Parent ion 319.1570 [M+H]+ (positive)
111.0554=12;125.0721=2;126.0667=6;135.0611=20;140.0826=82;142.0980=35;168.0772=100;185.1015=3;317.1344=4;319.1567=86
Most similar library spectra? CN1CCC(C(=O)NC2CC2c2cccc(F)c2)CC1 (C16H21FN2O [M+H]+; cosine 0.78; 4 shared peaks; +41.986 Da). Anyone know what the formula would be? C16H19FN4O2. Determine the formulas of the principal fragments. 168.0772 C7H10N3O2+, 142.0980 C6H12N3O+, 135.0611 C9H8F+, 126.0667 C5H8N3O+, 111.0554 C5H7N2O+. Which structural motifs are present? urea, benzene ring, piperazine, aryl fluoride. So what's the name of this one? N-[(1R,2S)-2-(4-fluorophenyl)cyclopropyl]-3-oxo-octahydroimidazo[1,5-a]pyrazine-7-carboxamide. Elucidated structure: O=C(NC1CC1c1ccc(F)cc1)N1CCN2C(=O)NCC2C1. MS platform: Bruker timsTOF Pro 2. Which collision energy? 20 eV. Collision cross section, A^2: 173.7.
